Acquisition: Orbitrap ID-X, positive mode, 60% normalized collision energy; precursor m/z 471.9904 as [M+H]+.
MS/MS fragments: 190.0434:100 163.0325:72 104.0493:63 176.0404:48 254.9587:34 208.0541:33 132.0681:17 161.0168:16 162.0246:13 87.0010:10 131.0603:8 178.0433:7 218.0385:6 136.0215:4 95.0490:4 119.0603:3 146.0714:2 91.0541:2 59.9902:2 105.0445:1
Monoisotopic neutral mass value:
470.9823
Which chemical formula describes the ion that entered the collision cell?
C19H15BrN5OS2+
Determine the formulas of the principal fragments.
254.9587 C9H8BrN2S+; 218.0385 C10H8N3OS+; 190.0434 C9H8N3S+; 178.0433 C8H8N3S+; 176.0404 C9H8N2S+; 161.0168 C8H5N2S+
Propose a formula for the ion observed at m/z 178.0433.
C8H8N3S+
What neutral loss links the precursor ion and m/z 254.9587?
C10H7N3OS
Molecular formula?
C19H14BrN5OS2
Present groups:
amide; thioether; benzene ring; thiazole; aryl bromide
Structure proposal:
O=C(CSc1ncn(-c2ccccc2)n1)Nc1nc(-c2ccc(Br)cc2)cs1
